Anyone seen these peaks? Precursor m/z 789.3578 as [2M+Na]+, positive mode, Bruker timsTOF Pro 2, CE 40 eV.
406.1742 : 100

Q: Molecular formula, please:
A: C21H25N3O4
Q: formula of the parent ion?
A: C42H50N6NaO8+
Q: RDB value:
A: 11
